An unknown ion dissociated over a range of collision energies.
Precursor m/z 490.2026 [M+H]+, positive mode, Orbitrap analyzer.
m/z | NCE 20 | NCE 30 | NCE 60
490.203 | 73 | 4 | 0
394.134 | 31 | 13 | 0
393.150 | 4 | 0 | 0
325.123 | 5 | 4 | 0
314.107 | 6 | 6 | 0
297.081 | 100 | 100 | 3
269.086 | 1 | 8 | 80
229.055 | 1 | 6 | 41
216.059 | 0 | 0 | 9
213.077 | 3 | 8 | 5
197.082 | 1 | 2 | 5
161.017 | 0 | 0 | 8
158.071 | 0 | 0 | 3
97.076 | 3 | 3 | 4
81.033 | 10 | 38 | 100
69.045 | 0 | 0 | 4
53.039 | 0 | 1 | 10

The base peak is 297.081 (C15H13N4OS+) when the collision energy is low and 81.033 (C5H5O+) when it is high.
Exercise: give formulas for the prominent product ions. 394.134 C20H20N5O2S+; 297.081 C15H13N4OS+; 269.086 C14H13N4S+; 229.055 C11H9N4S+; 81.033 C5H5O+; 53.039 C4H5+
Chemical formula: C25H27N7O2S
Canonical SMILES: n1c(SC(CC)C(=O)NCc2ccco2)n2nc(CCn3nc(C)cc3C)nc2c2ccccc12
